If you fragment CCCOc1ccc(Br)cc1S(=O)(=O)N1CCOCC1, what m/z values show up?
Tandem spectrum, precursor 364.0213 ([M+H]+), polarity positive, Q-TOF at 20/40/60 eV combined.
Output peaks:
Less abundant [5 to 30%]	150.0229 364.0207 142.9487 186.9392 87.0680 190.9164
Abundant [over 30%]	88.0757 321.9745 86.0600
